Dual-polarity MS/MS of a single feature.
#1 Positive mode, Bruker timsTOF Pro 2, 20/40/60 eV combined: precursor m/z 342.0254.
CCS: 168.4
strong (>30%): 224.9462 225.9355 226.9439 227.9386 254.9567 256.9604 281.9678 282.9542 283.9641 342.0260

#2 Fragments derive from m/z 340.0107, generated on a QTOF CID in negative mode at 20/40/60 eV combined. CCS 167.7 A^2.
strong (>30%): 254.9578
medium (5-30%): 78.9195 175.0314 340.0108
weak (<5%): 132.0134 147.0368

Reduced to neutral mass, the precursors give 341.0181 from 342.0254 as [M+H]+; 341.0180 from 340.0107 as [M-H]-.
1. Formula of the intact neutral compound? C13H13BrFN3O2
2. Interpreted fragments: from the [M+H]+ precursor, 282.9542 C10H5BrFN2O2+; 281.9678 C10H6BrFN3O+; 254.9567 C9H5BrFN2O+; 224.9462 C8H3BrFN2+
3. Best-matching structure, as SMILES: CC(C)NC(=O)Cc1nc2cc(F)c(Br)cc2c(=O)[nH]1
4. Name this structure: 2-(6-bromo-7-fluoro-4-oxo-3,4-dihydroquinazolin-2-yl)-N-(propan-2-yl)acetamide
